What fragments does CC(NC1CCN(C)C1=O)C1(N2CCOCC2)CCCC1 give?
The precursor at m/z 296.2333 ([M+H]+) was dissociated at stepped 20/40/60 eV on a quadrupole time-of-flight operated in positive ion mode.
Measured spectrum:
(67.054 4)  (83.073 5)  (88.076 3)  (93.070 3)  (95.086 21)  (96.083 9)  (110.097 4)  (111.104 8)  (114.092 5)  (115.087 100)  (138.128 4)  (182.154 78)  (209.165 46)  (296.234 45)
